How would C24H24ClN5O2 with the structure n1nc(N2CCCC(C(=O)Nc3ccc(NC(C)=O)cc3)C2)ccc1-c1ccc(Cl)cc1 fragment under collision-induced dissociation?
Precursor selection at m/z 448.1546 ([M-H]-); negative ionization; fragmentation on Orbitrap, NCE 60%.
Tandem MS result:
106.053:15 149.072:100 161.072:12 203.038:18 230.049:87
